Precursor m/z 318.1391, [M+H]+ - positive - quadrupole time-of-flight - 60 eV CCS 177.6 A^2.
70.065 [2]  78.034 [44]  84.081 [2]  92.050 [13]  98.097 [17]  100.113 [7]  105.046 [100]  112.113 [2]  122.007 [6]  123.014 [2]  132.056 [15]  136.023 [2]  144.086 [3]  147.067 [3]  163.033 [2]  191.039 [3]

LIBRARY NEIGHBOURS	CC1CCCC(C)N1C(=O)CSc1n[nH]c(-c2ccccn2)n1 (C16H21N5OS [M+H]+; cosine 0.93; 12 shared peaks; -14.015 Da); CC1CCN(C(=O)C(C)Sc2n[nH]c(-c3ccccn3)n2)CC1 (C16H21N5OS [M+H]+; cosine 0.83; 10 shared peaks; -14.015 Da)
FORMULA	C15H19N5OS
FRAGMENTS	191.039 C8H7N4S+; 100.113 C6H14N+; 98.097 C6H12N+; 92.050 C6H6N+; 78.034 C5H4N+
SMILES	CC1CCCCN1C(=O)CSc1n[nH]c(-c2ccccn2)n1
